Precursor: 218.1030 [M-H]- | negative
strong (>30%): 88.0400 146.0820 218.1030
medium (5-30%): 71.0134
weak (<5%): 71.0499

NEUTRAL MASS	219.1107
FORMULA	C9H17NO5
SMILES	CC(C)(CO)C(O)C(=O)NCCC(=O)O
NAME	pantothenic acid
REPORTED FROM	Caenorhabditis elegans
INSTRUMENT	Orbitrap ID-X
COLLISION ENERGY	NCE 20%
